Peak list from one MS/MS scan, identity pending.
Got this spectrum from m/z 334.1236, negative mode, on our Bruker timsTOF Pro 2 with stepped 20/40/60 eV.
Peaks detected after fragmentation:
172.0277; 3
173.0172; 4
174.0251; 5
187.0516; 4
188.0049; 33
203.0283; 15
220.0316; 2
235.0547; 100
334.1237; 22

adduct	[M-H]-
formula	C16H21N3O3S
groups	methoxy, urea, benzene ring, thiazole
smiles	COc1ccc(-c2csc(NC(=O)NC(C)(C)C)n2)c(OC)c1
